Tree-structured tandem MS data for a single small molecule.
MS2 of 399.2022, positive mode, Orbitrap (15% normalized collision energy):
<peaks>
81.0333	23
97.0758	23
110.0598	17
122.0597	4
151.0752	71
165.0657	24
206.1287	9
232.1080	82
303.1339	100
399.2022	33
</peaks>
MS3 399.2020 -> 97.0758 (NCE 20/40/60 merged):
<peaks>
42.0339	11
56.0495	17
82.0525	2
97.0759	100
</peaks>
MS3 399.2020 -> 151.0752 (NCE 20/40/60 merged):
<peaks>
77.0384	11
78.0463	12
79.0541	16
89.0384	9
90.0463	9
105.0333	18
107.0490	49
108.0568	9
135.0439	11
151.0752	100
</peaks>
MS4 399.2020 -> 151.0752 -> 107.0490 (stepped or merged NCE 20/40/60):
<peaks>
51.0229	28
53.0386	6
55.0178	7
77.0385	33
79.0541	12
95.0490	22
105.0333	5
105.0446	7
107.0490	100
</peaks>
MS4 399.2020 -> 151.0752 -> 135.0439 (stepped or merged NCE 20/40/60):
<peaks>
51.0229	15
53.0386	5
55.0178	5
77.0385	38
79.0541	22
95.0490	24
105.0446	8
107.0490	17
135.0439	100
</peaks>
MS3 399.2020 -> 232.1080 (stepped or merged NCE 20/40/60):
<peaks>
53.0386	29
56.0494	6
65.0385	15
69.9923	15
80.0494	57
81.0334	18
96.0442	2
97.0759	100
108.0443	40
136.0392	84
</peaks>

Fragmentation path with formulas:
C21H27N4O4+ -(C16H18N2O4)-> C5H9N2+
C21H27N4O4+ -(C12H16N4O2)-> C9H11O2+ -(C2H4O)-> C7H7O+
C21H27N4O4+ -(C12H16N4O2)-> C9H11O2+ -(CH4)-> C8H7O2+
C21H27N4O4+ -(C9H13NO2)-> C12H14N3O2+
Which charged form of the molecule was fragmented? [M+H]+. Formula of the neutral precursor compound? C21H26N4O4. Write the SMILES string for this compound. COc1ccc(CNC(=O)NCC(c2ccco2)n2nc(C)cc2C)cc1OC.
